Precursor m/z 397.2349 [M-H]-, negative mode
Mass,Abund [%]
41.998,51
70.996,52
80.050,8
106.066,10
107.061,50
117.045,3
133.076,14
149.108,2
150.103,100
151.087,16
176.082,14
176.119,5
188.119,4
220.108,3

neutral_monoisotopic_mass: 398.2430
Which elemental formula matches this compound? C21H30N6O2
Q: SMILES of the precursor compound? c12[nH]nc(C(=O)N3CCN(c4cc(C)nc(C(C)C)n4)CC3)c1CC(C)OC2C
MS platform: Orbitrap ID-X
CE: NCE 60
